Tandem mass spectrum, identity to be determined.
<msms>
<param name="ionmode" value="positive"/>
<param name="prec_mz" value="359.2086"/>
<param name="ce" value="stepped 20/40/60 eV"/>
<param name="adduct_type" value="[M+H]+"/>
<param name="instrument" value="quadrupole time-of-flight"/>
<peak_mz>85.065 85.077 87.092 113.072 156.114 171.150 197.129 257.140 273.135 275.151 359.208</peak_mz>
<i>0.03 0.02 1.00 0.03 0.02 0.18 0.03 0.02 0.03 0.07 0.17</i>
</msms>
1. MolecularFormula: C19H26N4O3
2. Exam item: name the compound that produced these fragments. N-[2-(4-cyanophenoxy)ethyl]-4-(2,2-dimethylpropanoyl)piperazine-1-carboxamide
3. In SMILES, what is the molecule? CC(C)(C)C(=O)N1CCN(C(=O)NCCOc2ccc(C#N)cc2)CC1
